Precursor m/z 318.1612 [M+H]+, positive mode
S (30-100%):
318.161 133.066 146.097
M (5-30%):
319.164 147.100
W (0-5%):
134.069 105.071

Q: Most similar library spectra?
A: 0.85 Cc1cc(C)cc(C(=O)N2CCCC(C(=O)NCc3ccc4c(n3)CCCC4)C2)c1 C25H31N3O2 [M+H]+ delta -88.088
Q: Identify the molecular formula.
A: C20H19N3O
Q: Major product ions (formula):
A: 146.097 C10H12N+; 133.066 C9H9O+
Q: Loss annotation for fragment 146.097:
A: C10H8N2O
Q: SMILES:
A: Cc1cccc(C(=O)N(C)c2ccc(-c3ccccc3)nn2)c1C
Q: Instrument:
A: Bruker timsTOF Pro 2
Q: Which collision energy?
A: 20 eV
